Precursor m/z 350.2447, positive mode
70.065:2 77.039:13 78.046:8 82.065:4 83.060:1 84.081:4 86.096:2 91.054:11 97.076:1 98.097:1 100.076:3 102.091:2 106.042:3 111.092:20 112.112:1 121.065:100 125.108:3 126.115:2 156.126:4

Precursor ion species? [M+H]+. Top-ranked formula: C19H31N3O3. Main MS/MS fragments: 156.126 C8H16N2O+, 121.065 C8H9O+, 111.092 C6H11N2+, 91.054 C7H7+, 84.081 C5H10N+, 82.065 C5H8N+, 78.046 C6H6+, 77.039 C6H5+. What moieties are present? amide, alcohol, methoxy, tertiary amine, benzene ring, piperazine. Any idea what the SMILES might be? CCC1CN(CC(=O)NCc2ccc(OC)cc2)CCN1CC(C)O. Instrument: Bruker timsTOF Pro 2. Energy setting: 60 eV. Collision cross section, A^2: 187.3.
